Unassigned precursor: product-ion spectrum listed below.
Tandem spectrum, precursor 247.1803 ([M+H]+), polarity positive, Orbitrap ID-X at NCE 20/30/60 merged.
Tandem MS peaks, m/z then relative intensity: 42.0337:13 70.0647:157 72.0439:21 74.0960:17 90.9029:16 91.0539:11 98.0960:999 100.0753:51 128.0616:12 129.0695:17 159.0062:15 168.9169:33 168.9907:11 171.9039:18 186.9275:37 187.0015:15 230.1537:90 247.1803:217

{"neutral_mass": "246.1732", "precursor_ion": "C15H23N2O+", "neutral_losses": "H3N (ammonia) to 230.1537", "formula": "C15H22N2O", "name": "mepivacaine", "smiles": "Cc1cccc(C)c1NC(=O)C1CCCCN1C"}
